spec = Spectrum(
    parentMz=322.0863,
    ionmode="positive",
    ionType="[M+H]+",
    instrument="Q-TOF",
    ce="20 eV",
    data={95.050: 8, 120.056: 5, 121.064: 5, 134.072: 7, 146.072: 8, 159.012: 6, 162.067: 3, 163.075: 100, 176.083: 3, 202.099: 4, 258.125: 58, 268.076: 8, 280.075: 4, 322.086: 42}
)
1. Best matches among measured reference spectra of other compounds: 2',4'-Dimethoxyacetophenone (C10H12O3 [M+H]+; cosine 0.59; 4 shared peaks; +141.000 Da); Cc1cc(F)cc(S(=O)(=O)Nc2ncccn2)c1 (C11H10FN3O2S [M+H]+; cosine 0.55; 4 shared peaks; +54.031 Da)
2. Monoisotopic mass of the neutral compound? 321.0783
3. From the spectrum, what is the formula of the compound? C14H15N3O4S
4. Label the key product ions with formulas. 268.076 C11H14N3O3S+, 159.012 C6H7O3S+, 146.072 C8H8N3+, 134.072 C7H8N3+, 95.050 C6H7O+
5. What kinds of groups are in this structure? lactam, sulfonamide, pyridine, furan
6. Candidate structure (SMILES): Cc1cc(S(=O)(=O)N2CCC(=O)Nc3cccnc32)c(C)o1
